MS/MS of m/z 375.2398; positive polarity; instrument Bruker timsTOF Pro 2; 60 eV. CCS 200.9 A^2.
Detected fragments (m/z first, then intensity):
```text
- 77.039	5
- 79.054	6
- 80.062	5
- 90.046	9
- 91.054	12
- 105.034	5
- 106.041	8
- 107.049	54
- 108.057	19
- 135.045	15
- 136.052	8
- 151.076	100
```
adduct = [M+H]+
neutral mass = 374.2318
precursor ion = C20H31N4O3+
formula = C20H30N4O3
smiles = COc1ccc(CN2CCN(Cc3noc(C(C)(C)C)n3)CC2)cc1OC
